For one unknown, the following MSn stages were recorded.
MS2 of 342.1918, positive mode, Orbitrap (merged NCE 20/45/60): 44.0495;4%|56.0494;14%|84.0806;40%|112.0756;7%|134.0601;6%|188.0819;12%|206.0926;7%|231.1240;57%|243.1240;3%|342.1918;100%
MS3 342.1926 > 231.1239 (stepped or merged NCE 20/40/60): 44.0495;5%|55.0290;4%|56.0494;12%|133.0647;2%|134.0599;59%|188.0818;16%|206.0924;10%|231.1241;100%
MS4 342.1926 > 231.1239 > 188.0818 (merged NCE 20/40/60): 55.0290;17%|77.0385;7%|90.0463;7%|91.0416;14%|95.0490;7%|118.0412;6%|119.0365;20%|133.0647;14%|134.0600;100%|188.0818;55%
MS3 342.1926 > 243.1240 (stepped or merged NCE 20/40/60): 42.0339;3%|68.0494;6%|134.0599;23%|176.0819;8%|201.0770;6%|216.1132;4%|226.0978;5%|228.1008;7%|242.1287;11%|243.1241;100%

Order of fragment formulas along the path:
C18H24N5O2+ -(C6H9NO)-> C12H15N4O+ -(C2H5N)-> C10H10N3O+
C18H24N5O2+ -(C5H9NO)-> C13H15N4O+
{"adduct": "[M+H]+", "formula": "C18H23N5O2", "name": "3-[3-(4-METHOXYPHENYL)-5H,6H,7H,8H-[1,2,4]TRIAZOLO[4,3-A]PYRAZINE-7-CARBONYL]PIPERIDINE", "smiles": "COc1ccc(-c2nnc3n2CCN(C(=O)C2CCCNC2)C3)cc1"}
